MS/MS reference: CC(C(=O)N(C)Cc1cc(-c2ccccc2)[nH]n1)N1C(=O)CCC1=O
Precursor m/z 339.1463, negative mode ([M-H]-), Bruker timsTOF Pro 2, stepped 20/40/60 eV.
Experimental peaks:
small, <5%: 78.0367 126.0564 255.0747. medium, 5-30%: 139.0875 186.1033. large, >30%: 98.0257 183.0781 339.1458.
CCS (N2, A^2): 180.8
